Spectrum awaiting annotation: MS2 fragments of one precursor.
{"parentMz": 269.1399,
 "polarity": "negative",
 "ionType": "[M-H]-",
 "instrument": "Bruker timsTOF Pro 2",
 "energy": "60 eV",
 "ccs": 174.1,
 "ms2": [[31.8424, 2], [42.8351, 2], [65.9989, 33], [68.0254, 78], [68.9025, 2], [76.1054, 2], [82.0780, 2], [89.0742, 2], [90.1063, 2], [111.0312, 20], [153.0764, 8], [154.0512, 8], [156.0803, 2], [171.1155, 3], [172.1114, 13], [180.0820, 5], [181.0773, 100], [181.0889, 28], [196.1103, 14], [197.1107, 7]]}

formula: C15H18N4O
smiles: CC1(C)CCC(NC(=O)c2c[nH]nn2)c2ccccc21
name: N-(4,4-dimethyl-1,2,3,4-tetrahydronaphthalen-1-yl)-1H-1,2,3-triazole-4-carboxamide
